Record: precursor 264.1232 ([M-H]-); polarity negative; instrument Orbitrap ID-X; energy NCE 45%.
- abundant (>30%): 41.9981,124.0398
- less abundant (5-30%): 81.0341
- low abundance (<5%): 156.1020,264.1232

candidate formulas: C9H20ClN5O2 (-0.3 ppm), C8H20N5O3P (+0.4 ppm), C15H20FNS (+1.6 ppm), C12H21F2NOS (-2.7 ppm), C14H19NO4 (-3.5 ppm); 6 CHNOPSFCl formulas within 5 ppm
formula: C14H19NO4
diagnostic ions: 41.9981 = cyanate
smiles: C1(C(=O)O)CCCCCC1NC(=O)c1ccoc1C
